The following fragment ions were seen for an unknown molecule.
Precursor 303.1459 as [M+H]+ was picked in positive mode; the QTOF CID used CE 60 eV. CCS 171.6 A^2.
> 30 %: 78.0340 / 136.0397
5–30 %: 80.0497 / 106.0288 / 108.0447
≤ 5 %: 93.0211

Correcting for [M+H]+, the parent compound comes out at 303.1459 - 1.0073 = 302.1386 Da.
Mass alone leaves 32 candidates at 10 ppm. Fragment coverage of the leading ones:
C12H19FN4O4 -1.4 ppm, 100%
C15H18N4O3 +2.4 ppm, 100%
C13H23N2O4P -3.0 ppm, 100%
C10H19ClN8O +5.3 ppm, 100%
C9H19N8O2P +5.8 ppm, 100%
Equal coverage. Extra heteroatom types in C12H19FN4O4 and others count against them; C15H18N4O3 stands (+2.4 ppm, RDBE 9).
What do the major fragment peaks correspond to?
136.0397 C7H6NO2+, loss of C8H13N3O
108.0447 C6H6NO+, loss of C9H13N3O2
106.0288 C6H4NO+, loss of C9H15N3O2
80.0497 C5H6N+, loss of C10H13N3O3
78.0340 C5H4N+, loss of C10H15N3O3
Structure: COc1ncccc1C(=O)N1CCC(c2nc(C)no2)CC1 (C15H18N4O3).
